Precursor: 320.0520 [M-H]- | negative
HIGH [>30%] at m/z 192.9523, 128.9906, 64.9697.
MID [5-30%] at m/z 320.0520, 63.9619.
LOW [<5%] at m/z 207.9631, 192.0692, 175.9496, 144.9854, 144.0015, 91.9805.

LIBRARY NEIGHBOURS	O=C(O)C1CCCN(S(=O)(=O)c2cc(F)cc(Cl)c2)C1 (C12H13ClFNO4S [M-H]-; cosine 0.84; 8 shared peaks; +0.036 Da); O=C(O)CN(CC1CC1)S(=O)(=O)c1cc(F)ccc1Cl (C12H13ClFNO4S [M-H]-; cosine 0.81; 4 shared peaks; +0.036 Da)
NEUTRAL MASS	321.0602
FORMULA	C13H17ClFNO3S
PRECURSOR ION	C13H16ClFNO3S-
GROUPS	sulfonamide, benzene ring, aryl fluoride, aryl chloride
SMILES	CC1(CNS(=O)(=O)c2ccc(F)c(Cl)c2)CCOCC1
NAME	3-CHLORO-4-FLUORO-N-[(4-METHYLOXAN-4-YL)METHYL]BENZENE-1-SULFONAMIDE
INSTRUMENT	Orbitrap ID-X
COLLISION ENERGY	NCE 60%
